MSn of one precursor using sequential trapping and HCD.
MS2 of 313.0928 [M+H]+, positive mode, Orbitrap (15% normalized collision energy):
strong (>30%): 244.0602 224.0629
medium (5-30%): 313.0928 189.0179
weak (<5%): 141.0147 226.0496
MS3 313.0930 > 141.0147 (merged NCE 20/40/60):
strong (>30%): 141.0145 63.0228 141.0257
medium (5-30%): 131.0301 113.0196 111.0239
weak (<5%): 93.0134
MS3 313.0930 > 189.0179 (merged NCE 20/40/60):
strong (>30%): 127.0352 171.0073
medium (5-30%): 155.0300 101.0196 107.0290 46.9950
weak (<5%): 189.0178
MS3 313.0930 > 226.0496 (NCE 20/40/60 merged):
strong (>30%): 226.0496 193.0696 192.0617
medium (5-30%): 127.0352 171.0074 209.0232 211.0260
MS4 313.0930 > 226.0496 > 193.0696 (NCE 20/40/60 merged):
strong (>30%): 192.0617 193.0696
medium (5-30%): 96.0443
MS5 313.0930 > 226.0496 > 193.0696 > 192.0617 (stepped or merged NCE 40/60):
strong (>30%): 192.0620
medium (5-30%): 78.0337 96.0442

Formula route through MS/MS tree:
C13H15F2N4OS+ -(C6H12N4S)-> C7H3F2O+
C13H15F2N4OS+ -(C2H5N3O)-> C11H10F2NS+ -(HS)-> C11H9F2N+ -(H)-> C11H8F2N+
1. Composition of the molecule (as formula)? C13H14F2N4OS
2. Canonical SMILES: CC(C(N)=S)C(O)(Cn1cncn1)c1cc(F)ccc1F
